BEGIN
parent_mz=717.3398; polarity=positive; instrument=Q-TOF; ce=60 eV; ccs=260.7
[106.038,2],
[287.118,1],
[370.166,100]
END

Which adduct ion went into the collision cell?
[2M+Na]+
Proposed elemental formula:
C17H22FN5O2
Which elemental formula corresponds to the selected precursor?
C34H44F2N10NaO4+
Structure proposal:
COC1CC(c2nncn2C)N(CC(=O)NCc2ccccc2F)C1
Name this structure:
N-[(2-fluorophenyl)methyl]-2-[(2S,4R)-4-methoxy-2-(4-methyl-4H-1,2,4-triazol-3-yl)pyrrolidin-1-yl]acetamide
